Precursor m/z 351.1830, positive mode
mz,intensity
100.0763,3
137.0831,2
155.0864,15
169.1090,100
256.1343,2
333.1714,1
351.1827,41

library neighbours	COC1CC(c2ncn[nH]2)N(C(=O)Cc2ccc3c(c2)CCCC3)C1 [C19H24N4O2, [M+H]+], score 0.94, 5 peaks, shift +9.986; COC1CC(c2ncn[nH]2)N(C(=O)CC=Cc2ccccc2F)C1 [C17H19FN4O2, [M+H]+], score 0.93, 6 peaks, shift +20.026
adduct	[M+H]+
neutral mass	350.1743
candidate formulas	C16H30O6S (-1.7 ppm), C12H24ClFN8O (+3.3 ppm), C20H22N4O2 (+4.1 ppm); 43 CHNOPSFCl formulas within 10 ppm
formula	C20H22N4O2
fragments	169.1090 C7H13N4O+, 155.0864 C12H11+, 100.0763 C5H10NO+
name	1-[(2S,4R)-4-methoxy-2-(1H-1,2,4-triazol-5-yl)pyrrolidin-1-yl]-2-(naphthalen-2-yl)propan-1-one
smiles	COC1CC(c2ncn[nH]2)N(C(=O)C(C)c2ccc3ccccc3c2)C1
instrument	Bruker timsTOF Pro 2
collision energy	20 eV
